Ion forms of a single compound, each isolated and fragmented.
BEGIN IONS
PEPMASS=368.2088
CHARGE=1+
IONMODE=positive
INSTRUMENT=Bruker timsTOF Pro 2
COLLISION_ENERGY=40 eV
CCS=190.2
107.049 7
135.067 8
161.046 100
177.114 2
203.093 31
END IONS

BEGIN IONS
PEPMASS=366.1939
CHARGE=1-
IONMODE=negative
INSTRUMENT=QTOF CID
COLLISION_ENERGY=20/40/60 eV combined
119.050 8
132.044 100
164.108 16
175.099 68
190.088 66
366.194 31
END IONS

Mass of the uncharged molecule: 367.2015 from 368.2088 as [M+H]+, 367.2012 from 366.1939 as [M-H]-.
Question: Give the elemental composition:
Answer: C20H25N5O2
Question: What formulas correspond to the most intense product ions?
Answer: from the [M-H]- precursor, 190.088 C11H12NO2-; 175.099 C9H11N4-; 164.108 C10H14NO-; 119.050 C8H7O-
Question: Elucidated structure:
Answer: CC(CCc1ccc(O)cc1)NC(=O)Nc1cnc2c(cnn2C(C)C)c1
